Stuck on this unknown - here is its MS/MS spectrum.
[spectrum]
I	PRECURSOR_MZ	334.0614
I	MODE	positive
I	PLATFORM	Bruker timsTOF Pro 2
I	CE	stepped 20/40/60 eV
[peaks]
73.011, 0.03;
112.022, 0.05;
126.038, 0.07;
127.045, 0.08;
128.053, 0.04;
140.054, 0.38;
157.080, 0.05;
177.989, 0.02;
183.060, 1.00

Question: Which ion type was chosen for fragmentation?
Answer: [M+H]+
Question: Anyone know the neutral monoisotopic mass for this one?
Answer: 333.0530
Question: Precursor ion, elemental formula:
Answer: C11H14F2N5OS2+
Question: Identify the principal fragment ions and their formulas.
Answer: 183.060 C8H11N2OS+, 128.053 C6H10NS+, 112.022 C5H6NS+
Question: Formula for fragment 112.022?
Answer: C5H6NS+
Question: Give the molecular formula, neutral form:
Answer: C11H13F2N5OS2
Question: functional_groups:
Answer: urea; thiazole
Question: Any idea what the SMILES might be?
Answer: Cc1cnc(C(C)CNC(=O)Nc2nnc(C(F)F)s2)s1
